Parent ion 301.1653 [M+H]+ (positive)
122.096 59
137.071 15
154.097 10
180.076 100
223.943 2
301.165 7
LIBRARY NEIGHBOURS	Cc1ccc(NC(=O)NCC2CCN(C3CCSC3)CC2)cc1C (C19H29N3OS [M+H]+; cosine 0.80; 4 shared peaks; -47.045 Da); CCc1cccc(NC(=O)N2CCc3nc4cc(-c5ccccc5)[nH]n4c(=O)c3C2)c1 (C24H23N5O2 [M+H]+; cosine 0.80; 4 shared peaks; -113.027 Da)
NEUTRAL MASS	300.1586
FORMULA	C16H20N4O2
FRAGMENTS	180.076 C8H10N3O2+, 154.097 C7H12N3O+, 137.071 C7H9N2O+, 122.096 C8H12N+
SMILES	Cc1ccc(NC(=O)NCCCn2ncccc2=O)c(C)c1
INSTRUMENT	Orbitrap ID-X
COLLISION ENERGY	15% (normalized)
